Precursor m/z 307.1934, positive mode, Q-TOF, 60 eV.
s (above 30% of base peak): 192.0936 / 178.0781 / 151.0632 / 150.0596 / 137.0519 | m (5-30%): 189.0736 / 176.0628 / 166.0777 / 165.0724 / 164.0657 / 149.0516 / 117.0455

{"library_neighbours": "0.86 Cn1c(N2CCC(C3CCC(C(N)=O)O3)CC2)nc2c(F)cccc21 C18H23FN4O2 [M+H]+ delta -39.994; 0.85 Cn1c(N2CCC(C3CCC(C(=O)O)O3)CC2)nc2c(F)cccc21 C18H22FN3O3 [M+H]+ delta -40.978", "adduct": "[M+H]+", "formula": "C16H23FN4O", "name": "2-[4-(4-fluoro-1-methyl-1H-1,3-benzodiazol-2-yl)-1,4-diazepan-1-yl]propan-1-ol", "smiles": "CC(CO)N1CCCN(c2nc3c(F)cccc3n2C)CC1"}
